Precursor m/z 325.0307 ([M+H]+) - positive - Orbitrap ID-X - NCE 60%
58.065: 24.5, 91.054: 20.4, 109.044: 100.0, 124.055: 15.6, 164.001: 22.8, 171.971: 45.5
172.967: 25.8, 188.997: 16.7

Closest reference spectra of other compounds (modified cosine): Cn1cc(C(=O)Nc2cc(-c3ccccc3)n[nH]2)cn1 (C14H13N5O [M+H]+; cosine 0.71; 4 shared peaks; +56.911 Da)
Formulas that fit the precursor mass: C15H11Cl2FN2O (+0.5 ppm), C8H19Cl2N2O3PS (+1.0 ppm), C10H13O10P (-3.7 ppm), C11H3F3N6O3 (+4.8 ppm); 52 CHNOPSFCl formulas within 5 ppm
MolecularFormula: C15H11Cl2FN2O
Determine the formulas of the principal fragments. 171.971 C7H4Cl2N+; 124.055 C7H7FN+; 109.044 C7H6F+; 91.054 C7H7+
Connectivity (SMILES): O=C(Cc1ccc(F)cc1)NN=Cc1ccc(Cl)cc1Cl
